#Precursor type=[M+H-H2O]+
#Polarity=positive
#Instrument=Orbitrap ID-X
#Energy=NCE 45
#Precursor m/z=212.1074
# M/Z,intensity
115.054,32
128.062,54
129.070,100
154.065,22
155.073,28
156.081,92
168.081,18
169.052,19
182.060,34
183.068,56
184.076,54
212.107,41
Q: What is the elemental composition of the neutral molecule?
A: C14H15NO2
Q: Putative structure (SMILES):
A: CCn1cc(-c2ccccc2)c(C(=O)O)c1C
Q: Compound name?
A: 1-Ethyl-2-methyl-4-phenyl-1H-pyrrole-3-carboxylic acid
